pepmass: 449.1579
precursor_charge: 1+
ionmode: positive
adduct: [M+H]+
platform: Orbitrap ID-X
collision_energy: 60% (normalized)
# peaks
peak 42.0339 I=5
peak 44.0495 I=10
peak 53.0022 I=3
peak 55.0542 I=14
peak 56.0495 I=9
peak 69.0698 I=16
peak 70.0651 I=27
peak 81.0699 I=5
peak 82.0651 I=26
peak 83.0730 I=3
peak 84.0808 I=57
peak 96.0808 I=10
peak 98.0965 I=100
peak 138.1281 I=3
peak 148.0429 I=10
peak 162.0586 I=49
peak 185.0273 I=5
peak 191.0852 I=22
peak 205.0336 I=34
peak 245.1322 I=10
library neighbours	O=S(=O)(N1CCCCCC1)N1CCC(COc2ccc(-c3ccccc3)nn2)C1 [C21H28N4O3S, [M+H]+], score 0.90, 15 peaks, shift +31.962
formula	C17H23F3N6O3S
diagnostic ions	70.0651 = pyrrolinium (proline/pyrrolidine immonium)
smiles	C1C(COc2ccc3nnc(C(F)(F)F)n3n2)CCN1S(=O)(=O)N1CCCCCC1
